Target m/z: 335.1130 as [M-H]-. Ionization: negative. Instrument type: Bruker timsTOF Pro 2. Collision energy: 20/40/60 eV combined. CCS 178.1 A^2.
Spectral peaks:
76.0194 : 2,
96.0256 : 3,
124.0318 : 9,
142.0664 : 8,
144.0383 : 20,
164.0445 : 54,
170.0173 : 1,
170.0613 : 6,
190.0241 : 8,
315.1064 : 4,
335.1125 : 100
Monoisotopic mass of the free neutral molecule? 336.1198
PRECURSOR_FORMULA: C16H14F3N4O-
Annotation, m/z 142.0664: C10H8N-
Product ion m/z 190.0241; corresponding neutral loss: C10H11N
Which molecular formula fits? C16H15F3N4O
What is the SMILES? Cc1c(C(F)(F)F)n[nH]c1NC(=O)Cc1c[nH]c2cccc(C)c12
